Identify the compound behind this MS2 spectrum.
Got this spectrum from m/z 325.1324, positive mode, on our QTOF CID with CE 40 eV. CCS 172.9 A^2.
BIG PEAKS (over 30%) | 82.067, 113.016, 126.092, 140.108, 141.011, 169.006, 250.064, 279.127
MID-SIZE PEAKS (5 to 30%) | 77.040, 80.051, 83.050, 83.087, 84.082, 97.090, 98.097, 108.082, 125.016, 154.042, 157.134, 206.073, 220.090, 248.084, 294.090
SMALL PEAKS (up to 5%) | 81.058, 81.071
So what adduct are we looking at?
[M+H]+
How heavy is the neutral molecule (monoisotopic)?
324.1241
Precursor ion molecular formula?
C16H22ClN2O3+
Fragmentation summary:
250.064 C13H13ClNO2+; 169.006 C8H6ClO2+; 141.011 C7H6ClO+; 140.108 C8H14NO+; 126.092 C7H12NO+
What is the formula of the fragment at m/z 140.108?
C8H14NO+
Going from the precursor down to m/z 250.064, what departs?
C3H9NO
Which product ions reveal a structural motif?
125.016 = chlorobenzyl; 77.040 = phenyl
Give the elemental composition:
C16H21ClN2O3
What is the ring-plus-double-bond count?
7
Structural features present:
carboxylic acid; amide; tertiary amine; benzene ring; piperidine; aryl chloride
What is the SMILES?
CNC(=O)CC1CCN(C(C(=O)O)c2cccc(Cl)c2)CC1
